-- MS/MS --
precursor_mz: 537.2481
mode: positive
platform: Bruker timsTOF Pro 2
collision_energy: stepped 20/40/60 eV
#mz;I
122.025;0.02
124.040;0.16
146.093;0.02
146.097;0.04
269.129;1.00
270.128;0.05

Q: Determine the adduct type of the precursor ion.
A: [2M+H]+
Q: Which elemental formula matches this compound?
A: C16H16N2O2
Q: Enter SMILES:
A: O=C(c1cncc(O)c1)N1CCC(c2ccccc2)C1
Q: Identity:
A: 5-(3-phenylpyrrolidine-1-carbonyl)pyridin-3-ol
